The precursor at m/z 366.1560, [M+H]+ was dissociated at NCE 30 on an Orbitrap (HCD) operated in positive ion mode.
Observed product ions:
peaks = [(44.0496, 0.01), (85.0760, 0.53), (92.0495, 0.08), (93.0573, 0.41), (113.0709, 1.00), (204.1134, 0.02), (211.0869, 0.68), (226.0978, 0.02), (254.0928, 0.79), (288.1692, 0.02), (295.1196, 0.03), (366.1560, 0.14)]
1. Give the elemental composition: C19H19N5O3
2. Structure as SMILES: CN1CC(c2nc(-c3cccc(OCc4cccnc4)c3)no2)NCC1=O
